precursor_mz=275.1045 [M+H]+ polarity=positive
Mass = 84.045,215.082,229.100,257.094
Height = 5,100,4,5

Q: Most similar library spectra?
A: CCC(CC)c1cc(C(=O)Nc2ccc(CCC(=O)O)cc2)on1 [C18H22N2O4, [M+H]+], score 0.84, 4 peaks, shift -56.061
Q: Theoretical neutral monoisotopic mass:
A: 274.0954
Q: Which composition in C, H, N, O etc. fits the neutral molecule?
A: C14H14N2O4
Q: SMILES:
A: Cc1cc(C(=O)Nc2ccc(CCC(=O)O)cc2)on1
Q: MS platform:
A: Bruker timsTOF Pro 2
Q: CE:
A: 20 eV
Q: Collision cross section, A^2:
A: 165.7
